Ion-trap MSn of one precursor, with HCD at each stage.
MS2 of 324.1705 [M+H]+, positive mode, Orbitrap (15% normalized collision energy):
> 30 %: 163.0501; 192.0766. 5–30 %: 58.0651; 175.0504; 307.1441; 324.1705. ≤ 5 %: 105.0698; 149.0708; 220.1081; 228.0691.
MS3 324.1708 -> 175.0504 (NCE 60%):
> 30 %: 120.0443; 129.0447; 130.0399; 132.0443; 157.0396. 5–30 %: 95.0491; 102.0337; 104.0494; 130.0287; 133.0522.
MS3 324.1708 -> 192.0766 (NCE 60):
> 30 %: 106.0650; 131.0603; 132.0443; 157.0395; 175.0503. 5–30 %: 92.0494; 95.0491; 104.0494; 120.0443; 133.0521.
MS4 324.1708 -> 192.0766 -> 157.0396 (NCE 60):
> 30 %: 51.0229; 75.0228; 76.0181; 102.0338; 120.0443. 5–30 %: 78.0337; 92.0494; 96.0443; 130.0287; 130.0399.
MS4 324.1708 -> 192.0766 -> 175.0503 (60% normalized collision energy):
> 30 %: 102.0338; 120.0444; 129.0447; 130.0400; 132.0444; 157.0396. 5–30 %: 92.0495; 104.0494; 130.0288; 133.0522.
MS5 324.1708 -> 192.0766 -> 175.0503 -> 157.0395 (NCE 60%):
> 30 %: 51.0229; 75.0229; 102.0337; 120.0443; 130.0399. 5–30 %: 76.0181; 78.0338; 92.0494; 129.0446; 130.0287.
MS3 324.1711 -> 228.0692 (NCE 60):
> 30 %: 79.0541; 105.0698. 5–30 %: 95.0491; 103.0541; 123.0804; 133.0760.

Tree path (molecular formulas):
C19H22N3O2+ -(C10H15N)-> C9H7N2O2+
C19H22N3O2+ -(C10H12)-> C9H10N3O2+ -(H5NO)-> C9H5N2O+
C19H22N3O2+ -(C10H12)-> C9H10N3O2+ -(H3N)-> C9H7N2O2+ -(H2O)-> C9H5N2O+
C19H22N3O2+ -(C3H14NO2)-> C16H8N2+
1. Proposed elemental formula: C19H21N3O2
2. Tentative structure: N(C(=O)N1CC(C)(C)C1c1ccccc1)c1cccc(C(N)=O)c1
